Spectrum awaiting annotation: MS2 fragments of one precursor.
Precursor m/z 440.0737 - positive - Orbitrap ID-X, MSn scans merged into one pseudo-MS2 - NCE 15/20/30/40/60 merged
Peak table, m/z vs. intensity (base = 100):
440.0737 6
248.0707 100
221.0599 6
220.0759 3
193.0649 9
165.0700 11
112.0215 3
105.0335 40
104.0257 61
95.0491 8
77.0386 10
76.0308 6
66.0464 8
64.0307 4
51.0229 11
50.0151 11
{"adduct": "[M+H]+", "formula": "C21H17N3O4S2", "groups": "amide; sulfonamide; benzene ring; thiophene", "smiles": "NS(=O)(=O)c1ccc(CNC(=O)c2ccccc2-c2ncc(-c3ccccc3)o2)s1"}
